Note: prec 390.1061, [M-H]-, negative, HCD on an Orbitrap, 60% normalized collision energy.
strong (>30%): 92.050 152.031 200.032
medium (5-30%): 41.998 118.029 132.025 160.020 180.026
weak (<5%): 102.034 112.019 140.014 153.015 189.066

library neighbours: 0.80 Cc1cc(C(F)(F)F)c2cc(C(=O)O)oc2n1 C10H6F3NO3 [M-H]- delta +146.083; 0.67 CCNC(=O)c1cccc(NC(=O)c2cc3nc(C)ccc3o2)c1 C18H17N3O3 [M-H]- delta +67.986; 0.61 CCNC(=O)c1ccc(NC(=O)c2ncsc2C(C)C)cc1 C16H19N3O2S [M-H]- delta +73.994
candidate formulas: C16H20ClF6NO (-1.0 ppm), C19H16F3N3O3 (-2.6 ppm), C12H21F3N3O6P (+3.5 ppm); 74 CHNOPSFCl formulas within 5 ppm
formula: C19H16F3N3O3
fragments: 152.031 C8H4F2N-; 118.029 C7H4NO-; 92.050 C6H6N-; 41.998 CNO-
groups: amide, benzene ring, pyridine, furan, trifluoromethyl
smiles: CCNC(=O)c1ccc(NC(=O)c2cc3c(C(F)(F)F)cc(C)nc3o2)cc1
